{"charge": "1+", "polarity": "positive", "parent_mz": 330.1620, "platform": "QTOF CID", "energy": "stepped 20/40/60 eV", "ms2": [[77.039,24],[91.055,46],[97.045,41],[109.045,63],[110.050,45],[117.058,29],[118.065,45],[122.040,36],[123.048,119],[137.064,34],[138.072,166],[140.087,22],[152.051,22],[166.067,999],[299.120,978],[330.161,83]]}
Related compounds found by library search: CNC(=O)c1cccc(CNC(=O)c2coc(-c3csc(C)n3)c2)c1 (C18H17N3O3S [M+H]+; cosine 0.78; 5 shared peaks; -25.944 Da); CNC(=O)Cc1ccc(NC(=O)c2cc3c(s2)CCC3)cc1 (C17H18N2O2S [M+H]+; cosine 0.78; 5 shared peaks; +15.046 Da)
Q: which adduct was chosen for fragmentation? [M+H]+
Mass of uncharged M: 329.1540
Formulas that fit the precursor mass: C18H20FN3O2 (+2.3 ppm), C17H25ClFNO2 (-3.2 ppm), C11H17F2N9O (+7.0 ppm), C11H25F2N5S2 (+8.4 ppm); 43 CHNOPSFCl formulas within 10 ppm
Proposed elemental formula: C18H20FN3O2
Annotated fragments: 299.120 C17H16FN2O2+; 166.067 C9H9FNO+; 138.072 C8H9FN+
From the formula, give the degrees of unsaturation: 10
State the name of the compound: 3-[4-(dimethylamino)-3-fluorobenzamido]-N,4-dimethylbenzamide
Structure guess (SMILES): CNC(=O)c1ccc(C)c(NC(=O)c2ccc(N(C)C)c(F)c2)c1
